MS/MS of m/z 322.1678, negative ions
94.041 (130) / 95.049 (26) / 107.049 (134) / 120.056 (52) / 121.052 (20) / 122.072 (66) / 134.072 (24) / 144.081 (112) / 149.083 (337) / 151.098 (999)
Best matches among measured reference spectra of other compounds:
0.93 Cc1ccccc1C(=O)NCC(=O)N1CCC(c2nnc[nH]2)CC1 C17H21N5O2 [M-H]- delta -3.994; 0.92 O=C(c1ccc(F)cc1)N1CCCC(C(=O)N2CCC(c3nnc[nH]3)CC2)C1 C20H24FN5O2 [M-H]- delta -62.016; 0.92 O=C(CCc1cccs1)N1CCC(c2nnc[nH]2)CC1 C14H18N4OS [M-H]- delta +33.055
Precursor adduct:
[M-H]-
Elemental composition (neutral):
C18H21N5O
Determine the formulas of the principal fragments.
151.098 C7H11N4-, 149.083 C7H9N4-, 94.041 C4H4N3-
rdbe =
11
Structural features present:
amide, benzene ring, indole, piperidine
Tentative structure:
Cc1ccc2[nH]c(C(=O)N3CCC(c4nnc[nH]4)CC3)cc2c1C
Molecule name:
4,5-dimethyl-2-[4-(4H-1,2,4-triazol-3-yl)piperidine-1-carbonyl]-1H-indole
MS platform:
Bruker timsTOF Pro 2
CE:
60 eV
Collision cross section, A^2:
180.9
